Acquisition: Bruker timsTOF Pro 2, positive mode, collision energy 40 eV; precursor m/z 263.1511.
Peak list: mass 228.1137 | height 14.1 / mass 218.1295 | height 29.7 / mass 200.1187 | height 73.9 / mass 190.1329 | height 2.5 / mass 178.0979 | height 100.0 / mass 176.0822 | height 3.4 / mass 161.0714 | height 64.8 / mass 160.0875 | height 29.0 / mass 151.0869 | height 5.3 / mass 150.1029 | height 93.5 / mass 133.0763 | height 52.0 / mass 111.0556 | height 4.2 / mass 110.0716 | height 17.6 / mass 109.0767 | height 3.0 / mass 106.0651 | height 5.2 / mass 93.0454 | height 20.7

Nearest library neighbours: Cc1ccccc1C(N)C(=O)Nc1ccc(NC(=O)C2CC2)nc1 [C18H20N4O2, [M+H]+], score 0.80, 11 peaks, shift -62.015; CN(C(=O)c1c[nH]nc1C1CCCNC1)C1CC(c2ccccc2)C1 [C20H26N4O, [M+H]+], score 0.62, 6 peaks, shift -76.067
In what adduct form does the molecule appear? [M+H]+
Which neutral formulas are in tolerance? C11H23N2O3P (-3.1 ppm), C13H18N4O2 (+3.2 ppm), C8H19ClN8 (+6.5 ppm); 9 CHNOPSFCl formulas within 10 ppm
Top-ranked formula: C13H18N4O2
Determine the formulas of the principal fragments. 200.1187 C12H14N3+; 178.0979 C9H12N3O+; 161.0714 C9H9N2O+; 150.1029 C8H12N3+; 133.0763 C8H9N2+
The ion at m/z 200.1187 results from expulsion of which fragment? CH5NO2
Double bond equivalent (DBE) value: 7
SMILES: CC(C)(N)C(=O)Nc1ccc(NC(=O)C2CC2)nc1
Identify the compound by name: N-[5-(2-amino-2-methylpropanamido)pyridin-2-yl]cyclopropanecarboxamide
